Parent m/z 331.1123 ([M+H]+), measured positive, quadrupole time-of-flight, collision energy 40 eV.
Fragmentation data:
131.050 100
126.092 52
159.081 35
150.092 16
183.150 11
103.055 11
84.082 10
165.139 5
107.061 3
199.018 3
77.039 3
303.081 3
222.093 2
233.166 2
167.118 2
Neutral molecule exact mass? 330.1038
Assign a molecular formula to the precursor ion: C17H19N2O3S+
Which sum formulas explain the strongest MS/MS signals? 159.081 C11H11O+, 131.050 C9H7O+, 103.055 C8H7+
Label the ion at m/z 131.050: C9H7O+
Interpret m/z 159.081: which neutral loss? C6H8N2O2S
Anything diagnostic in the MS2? 77.039 = phenyl
What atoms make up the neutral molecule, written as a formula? C17H18N2O3S
Calc. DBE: 10
Which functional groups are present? amide, sulfonamide, benzene ring
Proper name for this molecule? 4-cyclobutyl-N-(4-sulfamoylphenyl)benzamide
Canonical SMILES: NS(=O)(=O)c1ccc(NC(=O)c2ccc(C3CCC3)cc2)cc1
